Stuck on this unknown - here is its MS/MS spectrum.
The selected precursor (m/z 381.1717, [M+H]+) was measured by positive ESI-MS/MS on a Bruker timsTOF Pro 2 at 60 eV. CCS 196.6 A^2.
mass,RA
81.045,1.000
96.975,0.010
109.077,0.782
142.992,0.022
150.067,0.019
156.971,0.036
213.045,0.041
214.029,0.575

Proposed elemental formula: C16H24N6O3S
Which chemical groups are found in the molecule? amide; sulfonamide; pyrazole
Annotated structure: CCn1cc(CN(C(=O)c2cc3n(n2)CCN(C)S3(=O)=O)C(C)C)cn1
